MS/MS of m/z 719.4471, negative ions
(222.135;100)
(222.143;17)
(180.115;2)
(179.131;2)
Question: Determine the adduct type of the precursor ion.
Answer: [2M-H]-
Question: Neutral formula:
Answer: C18H28N6O2
Question: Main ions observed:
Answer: 222.135 C10H16N5O-
Question: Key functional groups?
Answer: tertiary amine; urea; pyrrolidine; pyrimidine
Question: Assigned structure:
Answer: c1(CN(C)C2CCN(C(=O)NC(C3CC3)C3CC3)C2)cc(=O)[nH]c(N)n1
Question: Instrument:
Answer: Bruker timsTOF Pro 2
Question: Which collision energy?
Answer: 60 eV
Question: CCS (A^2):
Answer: 266.2
